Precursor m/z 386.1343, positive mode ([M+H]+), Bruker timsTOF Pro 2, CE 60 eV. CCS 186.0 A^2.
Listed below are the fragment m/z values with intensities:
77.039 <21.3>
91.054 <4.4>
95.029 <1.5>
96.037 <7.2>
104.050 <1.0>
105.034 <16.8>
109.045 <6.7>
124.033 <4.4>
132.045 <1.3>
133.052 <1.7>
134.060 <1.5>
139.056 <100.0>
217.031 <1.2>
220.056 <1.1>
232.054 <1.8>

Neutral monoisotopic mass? 385.1260
Assigned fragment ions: 139.056 C8H8FO+, 105.034 C7H5O+, 77.039 C6H5+
Label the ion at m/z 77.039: C6H5+
What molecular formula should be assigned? C20H20FN3O2S
Double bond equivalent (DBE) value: 12
Q: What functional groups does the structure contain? methoxy; thioether; benzene ring; aryl fluoride
SMILES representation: C=CCn1c(SCc2ccc(OC)c(F)c2)nnc1-c1ccccc1OC
